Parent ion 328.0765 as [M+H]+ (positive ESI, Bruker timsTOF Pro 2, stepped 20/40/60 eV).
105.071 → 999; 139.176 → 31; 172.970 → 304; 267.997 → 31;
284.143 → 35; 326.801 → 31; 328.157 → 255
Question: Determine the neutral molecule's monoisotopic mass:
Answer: 327.0695
Question: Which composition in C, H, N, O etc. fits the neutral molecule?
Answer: C12H18BrN5O
Question: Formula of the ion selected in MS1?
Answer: C12H19BrN5O+
Question: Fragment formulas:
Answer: 267.997 C9H9BrN4O+; 172.970 C5H6BrN2+
Question: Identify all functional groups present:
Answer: primary amine; urea; pyrrolidine; pyrazole; aryl bromide
Question: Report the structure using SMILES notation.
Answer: Cn1ncc(Br)c1CNC(=O)N1CC2CCC2(N)C1
